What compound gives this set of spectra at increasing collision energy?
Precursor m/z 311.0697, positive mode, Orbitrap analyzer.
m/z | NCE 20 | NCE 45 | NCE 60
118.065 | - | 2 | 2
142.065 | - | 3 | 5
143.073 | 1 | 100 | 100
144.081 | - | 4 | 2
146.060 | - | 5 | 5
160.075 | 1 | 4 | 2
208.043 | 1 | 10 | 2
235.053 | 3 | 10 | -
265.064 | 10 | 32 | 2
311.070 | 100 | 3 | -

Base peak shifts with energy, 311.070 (C13H15N2O5S+) first, then 143.073 (C10H9N+) at the top of the ramp.
Which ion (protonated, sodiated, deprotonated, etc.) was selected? [M+H]+
Which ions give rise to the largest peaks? 265.064 C12H13N2O3S+, 235.053 C11H11N2O2S+, 143.073 C10H9N+
So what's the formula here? C13H14N2O5S
Structure, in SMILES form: Cc1ccc(S(=O)(=O)NCC(O)C(=O)O)c2cccnc12
Which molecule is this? (2S)-2-hydroxy-3-(8-methylquinoline-5-sulfonamido)propanoic acid
